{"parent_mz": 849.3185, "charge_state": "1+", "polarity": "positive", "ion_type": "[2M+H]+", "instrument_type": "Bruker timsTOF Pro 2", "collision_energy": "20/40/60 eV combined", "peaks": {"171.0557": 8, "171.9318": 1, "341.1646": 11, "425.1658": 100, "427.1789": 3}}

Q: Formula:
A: C22H24N4O3S
Q: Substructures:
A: amide, sulfonamide, benzene ring, piperidine, pyrazole
Q: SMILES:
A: O=C(NCC1CCN(S(=O)(=O)c2ccccc2)CC1)c1ccnn1-c1ccccc1
